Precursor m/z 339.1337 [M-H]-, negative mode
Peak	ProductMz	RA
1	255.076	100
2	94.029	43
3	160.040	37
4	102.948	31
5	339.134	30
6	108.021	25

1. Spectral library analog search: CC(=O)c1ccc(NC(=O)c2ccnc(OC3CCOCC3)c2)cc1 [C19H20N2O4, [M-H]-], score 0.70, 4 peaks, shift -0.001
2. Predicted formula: C19H20N2O4
3. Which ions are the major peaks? 255.076 C14H11N2O3-, 160.040 C9H6NO2-, 108.021 C6H4O2-
4. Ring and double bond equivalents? 11
5. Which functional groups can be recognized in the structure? amide, lactam, methoxy, benzene ring
6. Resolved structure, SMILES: c1cc(OC)ccc1OCC(=O)Nc1ccc(N2CCCC2=O)cc1
7. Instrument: Orbitrap ID-X
8. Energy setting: NCE 45
